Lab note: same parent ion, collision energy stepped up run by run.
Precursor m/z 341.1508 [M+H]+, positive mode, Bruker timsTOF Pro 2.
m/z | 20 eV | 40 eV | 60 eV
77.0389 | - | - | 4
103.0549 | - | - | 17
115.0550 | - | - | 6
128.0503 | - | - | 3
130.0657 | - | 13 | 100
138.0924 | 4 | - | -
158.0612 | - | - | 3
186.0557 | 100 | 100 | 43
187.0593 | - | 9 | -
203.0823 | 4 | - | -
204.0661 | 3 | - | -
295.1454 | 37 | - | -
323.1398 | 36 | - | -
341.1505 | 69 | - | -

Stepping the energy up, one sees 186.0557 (C11H8NO2+) lose its lead to 130.0657 (C9H8N+).
Interpreted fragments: 323.1398 C19H19N2O3+; 295.1454 C18H19N2O2+; 186.0557 C11H8NO2+; 130.0657 C9H8N+; 103.0549 C8H7+. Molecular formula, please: C19H20N2O4. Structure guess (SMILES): Cc1c(C(=O)N2CC3CCCC3(C(=O)O)C2)c(O)nc2ccccc12.
